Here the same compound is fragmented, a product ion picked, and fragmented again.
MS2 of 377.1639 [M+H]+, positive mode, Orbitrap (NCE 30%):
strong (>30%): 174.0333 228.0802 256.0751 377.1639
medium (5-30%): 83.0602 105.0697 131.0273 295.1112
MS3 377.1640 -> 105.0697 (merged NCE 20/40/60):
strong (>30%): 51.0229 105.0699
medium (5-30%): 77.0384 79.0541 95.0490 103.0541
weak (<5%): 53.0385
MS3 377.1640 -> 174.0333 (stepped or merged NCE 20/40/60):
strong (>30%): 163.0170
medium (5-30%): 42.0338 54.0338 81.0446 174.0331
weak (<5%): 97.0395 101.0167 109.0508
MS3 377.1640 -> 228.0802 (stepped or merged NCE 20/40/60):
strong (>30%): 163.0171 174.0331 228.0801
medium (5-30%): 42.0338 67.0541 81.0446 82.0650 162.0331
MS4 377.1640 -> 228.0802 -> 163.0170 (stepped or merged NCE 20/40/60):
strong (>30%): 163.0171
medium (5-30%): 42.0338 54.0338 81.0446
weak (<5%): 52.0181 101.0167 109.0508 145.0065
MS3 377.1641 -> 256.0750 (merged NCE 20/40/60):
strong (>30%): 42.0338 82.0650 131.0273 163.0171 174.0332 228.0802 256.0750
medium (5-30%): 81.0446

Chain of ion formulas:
C18H25N4O3S+ -(C10H16N4O3S)-> C8H9+
C18H25N4O3S+ -(C13H17NO)-> C5H8N3O2S+
C18H25N4O3S+ -(C9H11NO)-> C9H14N3O2S+
C18H25N4O3S+ -(C8H11N)-> C10H14N3O3S+
Best-fit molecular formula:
C18H24N4O3S
Structure, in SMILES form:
c1ccccc1CCNC(=O)C1CCN(S(=O)(=O)c2cn(C)cn2)CC1
